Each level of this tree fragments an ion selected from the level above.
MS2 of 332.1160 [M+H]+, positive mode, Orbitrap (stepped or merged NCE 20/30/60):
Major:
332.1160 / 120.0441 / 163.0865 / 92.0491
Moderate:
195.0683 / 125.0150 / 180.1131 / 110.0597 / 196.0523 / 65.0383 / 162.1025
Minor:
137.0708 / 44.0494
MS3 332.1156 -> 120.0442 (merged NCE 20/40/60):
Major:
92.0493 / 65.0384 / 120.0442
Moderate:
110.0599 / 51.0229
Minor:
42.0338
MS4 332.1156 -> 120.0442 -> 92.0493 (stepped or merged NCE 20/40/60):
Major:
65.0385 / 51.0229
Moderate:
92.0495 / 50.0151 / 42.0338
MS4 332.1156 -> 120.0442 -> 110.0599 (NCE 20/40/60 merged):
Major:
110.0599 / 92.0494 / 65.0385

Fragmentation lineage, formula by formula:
C17H19ClN3O2+ -(C10H13ClN2O)-> C7H6NO+ -(CO)-> C6H6N+
FORMULA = C17H18ClN3O2
SMILES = Cc1ccc(C(=O)NCCNC(=O)Cc2ccc(Cl)cc2)cn1
NAME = N-(2-{[(4-chlorophenyl)acetyl]amino}ethyl)-6-methylnicotinamide
